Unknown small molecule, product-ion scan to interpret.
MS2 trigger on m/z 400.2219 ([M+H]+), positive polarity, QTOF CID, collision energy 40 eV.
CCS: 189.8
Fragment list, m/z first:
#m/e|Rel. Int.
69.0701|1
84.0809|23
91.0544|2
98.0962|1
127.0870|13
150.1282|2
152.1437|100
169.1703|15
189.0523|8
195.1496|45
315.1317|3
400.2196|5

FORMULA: C20H28F3N3O2
NAME: 1-(1-cyclopentylpiperidin-4-yl)-3-{[2-(2,2,2-trifluoroethoxy)phenyl]methyl}urea
SMILES: O=C(NCc1ccccc1OCC(F)(F)F)NC1CCN(C2CCCC2)CC1
